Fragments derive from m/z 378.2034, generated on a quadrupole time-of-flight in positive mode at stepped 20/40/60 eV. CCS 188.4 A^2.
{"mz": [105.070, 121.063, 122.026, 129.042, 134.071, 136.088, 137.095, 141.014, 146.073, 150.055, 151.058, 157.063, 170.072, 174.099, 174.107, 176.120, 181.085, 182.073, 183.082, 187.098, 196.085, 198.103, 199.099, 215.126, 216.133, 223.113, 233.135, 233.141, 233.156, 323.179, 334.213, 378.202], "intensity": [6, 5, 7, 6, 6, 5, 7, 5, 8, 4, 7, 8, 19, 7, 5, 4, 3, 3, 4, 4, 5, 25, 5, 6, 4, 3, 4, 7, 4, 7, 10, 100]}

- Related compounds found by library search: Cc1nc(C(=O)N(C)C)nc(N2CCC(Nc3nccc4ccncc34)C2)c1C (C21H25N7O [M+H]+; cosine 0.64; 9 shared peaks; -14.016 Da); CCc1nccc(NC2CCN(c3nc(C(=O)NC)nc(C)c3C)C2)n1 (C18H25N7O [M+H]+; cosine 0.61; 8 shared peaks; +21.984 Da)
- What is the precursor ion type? [M+H]+
- Provide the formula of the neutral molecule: C20H23N7O
- PRECURSOR_FORMULA: C20H24N7O+
- Best-matching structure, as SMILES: c1(C)c(C)nc(C(=O)NC)nc1N1CCC(Nc2nccc3cccnc23)C1
